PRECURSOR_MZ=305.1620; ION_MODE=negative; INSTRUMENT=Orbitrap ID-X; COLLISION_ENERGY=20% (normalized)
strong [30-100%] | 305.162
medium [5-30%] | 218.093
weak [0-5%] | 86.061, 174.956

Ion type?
[M-H]-
Possible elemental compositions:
C15H22N4O3 (+0.3 ppm), C12H23FN4O4 (-3.5 ppm), C14H26O7 (+4.6 ppm); 8 CHNOPSFCl formulas within 5 ppm
What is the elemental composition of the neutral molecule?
C15H22N4O3
Give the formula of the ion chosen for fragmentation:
C15H21N4O3-
Neutral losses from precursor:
C4H9NO (morpholine) to 218.093
double_bond_equivalents:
7
What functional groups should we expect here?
alcohol, urea, pyridine, morpholine
What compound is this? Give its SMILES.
Cc1nc(N2CCOCC2)ccc1NC(=O)N1CC(CO)C1
